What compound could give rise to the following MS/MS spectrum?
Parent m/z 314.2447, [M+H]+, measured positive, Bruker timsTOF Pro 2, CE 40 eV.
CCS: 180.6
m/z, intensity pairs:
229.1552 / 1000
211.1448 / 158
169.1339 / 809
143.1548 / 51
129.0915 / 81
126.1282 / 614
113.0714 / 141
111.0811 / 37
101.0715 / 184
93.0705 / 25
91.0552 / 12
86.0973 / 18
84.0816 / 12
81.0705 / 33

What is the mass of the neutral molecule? 313.2365
Which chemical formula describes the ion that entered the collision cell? C16H32N3O3+
List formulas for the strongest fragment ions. 229.1552 C11H21N2O3+; 169.1339 C9H17N2O+; 126.1282 C8H16N+
Write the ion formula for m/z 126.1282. C8H16N+
List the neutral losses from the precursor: C5H11N (piperidine) to 229.1552
What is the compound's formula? C16H31N3O3
Determine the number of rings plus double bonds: 3
Which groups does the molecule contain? alcohol, tertiary amine, urea, piperidine
Assigned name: 1-{[4-(hydroxymethyl)oxan-4-yl]methyl}-3-[1-(piperidin-1-yl)propan-2-yl]urea
Translate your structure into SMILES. CC(CN1CCCCC1)NC(=O)NCC1(CO)CCOCC1
